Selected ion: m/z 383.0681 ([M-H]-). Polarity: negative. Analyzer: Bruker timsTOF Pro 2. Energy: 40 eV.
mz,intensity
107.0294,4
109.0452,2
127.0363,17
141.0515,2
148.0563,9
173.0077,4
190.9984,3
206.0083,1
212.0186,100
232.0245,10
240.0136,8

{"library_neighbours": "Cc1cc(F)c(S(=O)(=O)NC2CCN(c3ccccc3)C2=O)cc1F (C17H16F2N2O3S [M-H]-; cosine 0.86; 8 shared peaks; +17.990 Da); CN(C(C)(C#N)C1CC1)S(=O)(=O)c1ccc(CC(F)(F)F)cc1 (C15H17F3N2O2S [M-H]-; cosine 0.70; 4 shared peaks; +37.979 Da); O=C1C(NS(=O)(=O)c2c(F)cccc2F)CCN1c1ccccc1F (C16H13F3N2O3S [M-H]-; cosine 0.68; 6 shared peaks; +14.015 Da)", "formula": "C17H15F3N2O3S", "precursor_ion": "C17H14F3N2O3S-", "fragments": "240.0136 C10H7FNO3S-, 232.0245 C9H8F2NO2S-, 212.0186 C9H7FNO2S-, 148.0563 C9H7FN-, 127.0363 C7H5F2-", "smiles": "Cc1cc(S(=O)(=O)NC2CCN(c3ccccc3F)C2=O)c(F)cc1F"}
